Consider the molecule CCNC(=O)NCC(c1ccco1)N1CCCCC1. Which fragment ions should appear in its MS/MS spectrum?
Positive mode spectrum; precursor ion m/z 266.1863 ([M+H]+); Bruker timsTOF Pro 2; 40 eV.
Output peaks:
s (> 30 %): m/z 82.0663 / 110.0609
m (5–30 %): m/z 80.0508 / 83.0504 / 92.0505
w (≤ 5 %): m/z 67.0557 / 86.0976
